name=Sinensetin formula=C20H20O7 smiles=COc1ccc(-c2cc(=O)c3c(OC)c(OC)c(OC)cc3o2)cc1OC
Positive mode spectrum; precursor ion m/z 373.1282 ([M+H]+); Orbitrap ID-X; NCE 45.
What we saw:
# above 30% of base peak
343.081 / 312.099 / 329.102
# 5-30%
357.096 / 339.086 / 311.092 / 315.086 / 151.038
